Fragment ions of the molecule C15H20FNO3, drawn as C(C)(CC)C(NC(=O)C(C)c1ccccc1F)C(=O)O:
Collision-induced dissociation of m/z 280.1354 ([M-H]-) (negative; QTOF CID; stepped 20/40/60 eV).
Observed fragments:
above 30% of base peak: 130.087	280.135. 5-30%: 216.139	146.061. below 5%: 123.062.
